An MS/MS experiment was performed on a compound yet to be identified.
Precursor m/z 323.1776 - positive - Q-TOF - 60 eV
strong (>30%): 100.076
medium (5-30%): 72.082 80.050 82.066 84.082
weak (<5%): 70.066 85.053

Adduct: [M+H]+
Formula: C17H23FN2O3
Smiles: CC1OCCNC1C(=O)N1CCC(Oc2ccc(F)cc2)CC1
